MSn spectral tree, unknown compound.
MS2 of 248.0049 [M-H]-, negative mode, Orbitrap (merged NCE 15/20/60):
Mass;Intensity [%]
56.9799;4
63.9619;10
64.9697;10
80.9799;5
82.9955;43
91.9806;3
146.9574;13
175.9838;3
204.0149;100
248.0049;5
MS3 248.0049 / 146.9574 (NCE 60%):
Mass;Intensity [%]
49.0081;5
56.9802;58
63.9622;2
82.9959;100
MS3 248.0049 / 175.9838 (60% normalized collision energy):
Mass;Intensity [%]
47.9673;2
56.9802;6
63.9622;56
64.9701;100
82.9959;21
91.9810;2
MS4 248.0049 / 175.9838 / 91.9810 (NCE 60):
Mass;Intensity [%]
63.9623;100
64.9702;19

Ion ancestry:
C8H10NO4S2-, minus C4H7NO2 gives C4H3O2S2-
C8H10NO4S2-, minus C3H4O2 gives C5H6NO2S2-, minus C4H4S gives CH2NO2S-
Formula	C8H11NO4S2
Smiles	CCN(C)S(=O)(=O)c1csc(C(=O)O)c1
